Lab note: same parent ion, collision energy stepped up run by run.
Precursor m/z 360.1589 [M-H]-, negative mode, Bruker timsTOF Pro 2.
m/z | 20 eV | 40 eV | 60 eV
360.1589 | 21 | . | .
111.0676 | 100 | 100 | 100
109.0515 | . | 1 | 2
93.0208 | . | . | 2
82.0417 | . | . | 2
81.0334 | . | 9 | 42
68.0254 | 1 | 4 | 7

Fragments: 111.0676 C4H7N4-; 81.0334 C5H5O-
Formula: C18H24ClN5O
Smiles: c1cc(C2CCCCCC2NC(=O)N(C)Cc2nnc[nH]2)ccc1Cl
